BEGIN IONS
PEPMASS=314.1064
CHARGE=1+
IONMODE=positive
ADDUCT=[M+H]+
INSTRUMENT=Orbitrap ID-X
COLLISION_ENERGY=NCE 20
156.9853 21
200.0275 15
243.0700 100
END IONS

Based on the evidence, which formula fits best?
C14H17ClFN3O2
Can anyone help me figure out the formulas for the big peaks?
243.0700 C11H13ClFN2O+, 200.0275 C9H8ClFNO+, 156.9853 C7H3ClFO+
Name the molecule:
4-(5-chloro-2-fluorobenzoyl)-N-ethylpiperazine-1-carboxamide
SMILES:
CCNC(=O)N1CCN(C(=O)c2cc(Cl)ccc2F)CC1
